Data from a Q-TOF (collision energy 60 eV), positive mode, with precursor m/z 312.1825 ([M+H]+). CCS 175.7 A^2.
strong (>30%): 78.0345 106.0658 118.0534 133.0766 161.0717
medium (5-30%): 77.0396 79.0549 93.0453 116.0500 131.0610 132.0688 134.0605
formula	C17H21N5O
smiles	O=C(c1ccc(NC2CC2)nc1)N1CCCC(c2ccn[nH]2)C1
